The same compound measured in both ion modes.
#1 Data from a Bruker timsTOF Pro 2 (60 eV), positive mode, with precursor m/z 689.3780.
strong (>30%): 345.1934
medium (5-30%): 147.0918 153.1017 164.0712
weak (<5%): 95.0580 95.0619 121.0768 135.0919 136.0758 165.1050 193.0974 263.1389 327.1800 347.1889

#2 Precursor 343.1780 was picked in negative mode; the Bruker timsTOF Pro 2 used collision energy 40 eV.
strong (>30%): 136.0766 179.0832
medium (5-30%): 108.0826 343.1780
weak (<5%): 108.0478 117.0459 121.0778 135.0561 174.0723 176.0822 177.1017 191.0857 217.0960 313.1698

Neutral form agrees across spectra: 344.1854 from 689.3780 as [2M+H]+; 344.1853 from 343.1780 as [M-H]-.
{"formula": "C18H24N4O3", "fragments": "from the [M-H]- precursor, 179.0832 C9H11N2O2-; 136.0766 C8H10NO-; 135.0561 C7H7N2O-; 121.0778 C7H9N2-; 108.0826 C7H10N-", "smiles": "CC(C)c1cc(C(=O)N2CC(CO)C(c3cnn(C)c3)C2)cc(O)n1"}
